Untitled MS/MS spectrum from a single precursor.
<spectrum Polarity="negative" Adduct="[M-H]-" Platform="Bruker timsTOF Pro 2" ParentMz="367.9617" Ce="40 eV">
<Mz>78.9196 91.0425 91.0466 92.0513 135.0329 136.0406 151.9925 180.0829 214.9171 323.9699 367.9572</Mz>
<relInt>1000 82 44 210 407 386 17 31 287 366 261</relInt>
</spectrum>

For [M-H]- the neutral molecule weighs 367.9617 + 1.0073 = 368.9690.
Allowing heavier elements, C14H12BrNO4S fits at +5.2 ppm (RDBE 9).
Diagnostic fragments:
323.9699 C13H11BrNO2S-, loss of carbon dioxide (CO2)
214.9171 C7H4BrOS-, loss of C7H7NO3
136.0406 C7H6NO2-, loss of C7H5BrO2S
135.0329 C7H5NO2-, loss of C7H6BrO2S
92.0513 C6H6N-, loss of C8H5BrO4S
91.0425 C6H5N-, loss of C8H6BrO4S
78.9196 Br-, loss of C14H11NO4S; bromide
Final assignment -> 4-(5-bromo-2-methylbenzenesulfonamido)benzoic acid, C14H12BrNO4S, c1(C)ccc(Br)cc1S(=O)(=O)Nc1ccc(C(=O)O)cc1
